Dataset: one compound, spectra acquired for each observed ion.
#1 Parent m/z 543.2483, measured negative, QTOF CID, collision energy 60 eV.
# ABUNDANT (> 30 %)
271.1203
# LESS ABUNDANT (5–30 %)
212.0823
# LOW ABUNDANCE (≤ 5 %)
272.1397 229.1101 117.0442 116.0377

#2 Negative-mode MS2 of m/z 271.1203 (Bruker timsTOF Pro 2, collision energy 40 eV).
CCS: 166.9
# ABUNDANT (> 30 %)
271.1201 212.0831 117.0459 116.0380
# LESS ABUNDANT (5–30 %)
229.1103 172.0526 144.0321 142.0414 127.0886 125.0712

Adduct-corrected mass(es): 272.1278 from 543.2483 as [2M-H]-; 272.1276 from 271.1203 as [M-H]-.
Q: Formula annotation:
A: C14H16N4O2
Q: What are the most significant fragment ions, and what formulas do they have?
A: from the [M-H]- precursor, 229.1103 C12H13N4O-, 212.0831 C12H10N3O-, 142.0414 C8H4N3-, 117.0459 C7H5N2-, 116.0380 C7H4N2-
Q: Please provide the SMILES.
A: CC(=O)NC1CCN(C(=O)c2ccc3nc[nH]c3c2)C1
